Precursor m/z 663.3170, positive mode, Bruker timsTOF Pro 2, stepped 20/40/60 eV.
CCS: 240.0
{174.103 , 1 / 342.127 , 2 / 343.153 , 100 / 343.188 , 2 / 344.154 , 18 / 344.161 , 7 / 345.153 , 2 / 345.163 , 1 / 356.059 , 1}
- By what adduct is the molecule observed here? [2M+Na]+
- Proposed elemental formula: C19H20N4O
- Can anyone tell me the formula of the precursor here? C38H40N8NaO2+
- Moieties: amide, benzene ring, pyridine, pyrrolidine, pyrazole
- Structure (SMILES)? O=C(Cc1cccc2cccnc12)N1CCCC1Cn1cccn1
